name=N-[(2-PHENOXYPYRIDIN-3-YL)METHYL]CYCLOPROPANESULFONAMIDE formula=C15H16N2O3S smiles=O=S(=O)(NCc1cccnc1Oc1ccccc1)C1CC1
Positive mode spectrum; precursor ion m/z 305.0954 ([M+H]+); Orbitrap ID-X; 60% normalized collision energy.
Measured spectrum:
- +++ over 30%: 129.0699 156.0807 [C11H10N+] 184.0756 [C12H10NO+]
- ++ 5 to 30%: 78.0338 [C5H4N+] 91.0542 93.0574 [C6H7N+] 96.0444 [C5H6NO+] 108.0444 [C6H6NO+] 128.0620 154.0651 [C11H8N+] 155.0729 166.0652 [C12H8N+] 167.0730 183.0679 [C12H9NO+]
- + up to 5%: 53.0387 139.0543 141.0699 172.0757 [C11H10NO+] 182.0600 [C12H8NO+] 199.0866 [C12H11N2O+]
